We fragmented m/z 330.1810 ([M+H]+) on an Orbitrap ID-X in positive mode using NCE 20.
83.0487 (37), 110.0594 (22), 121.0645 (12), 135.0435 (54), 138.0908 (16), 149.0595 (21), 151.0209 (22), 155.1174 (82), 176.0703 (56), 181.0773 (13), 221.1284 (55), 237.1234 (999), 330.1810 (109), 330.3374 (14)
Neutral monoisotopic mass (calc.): 329.1739
What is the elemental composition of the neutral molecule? C18H23N3O3
What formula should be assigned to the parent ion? C18H24N3O3+
Identify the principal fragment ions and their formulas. 237.1234 C12H17N2O3+; 176.0703 C10H10NO2+; 155.1174 C8H15N2O+
Present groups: amide, ketone, benzene ring
Elucidated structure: CC1(C)CC(=O)CC(=NNC(=O)CCC(=O)Nc2ccccc2)C1
